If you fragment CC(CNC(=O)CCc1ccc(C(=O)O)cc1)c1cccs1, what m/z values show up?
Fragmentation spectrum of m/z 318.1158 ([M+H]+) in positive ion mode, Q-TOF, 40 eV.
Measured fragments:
ProductMz	77.038	85.011	91.055	97.012	99.007	103.055	105.071	125.043	127.039	131.050	135.045	149.061	176.072
I(rel)	0.03	0.14	0.10	0.68	0.02	0.07	0.15	1.00	0.04	0.20	0.08	0.18	0.07
ann	C6H5+	C4H5S+	C7H7+	C5H5S+	-	C8H7+	C8H9+	C7H9S+	-	C9H7O+	C8H7O2+	C9H9O2+	C10H10NO2+
CCS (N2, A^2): 175.5
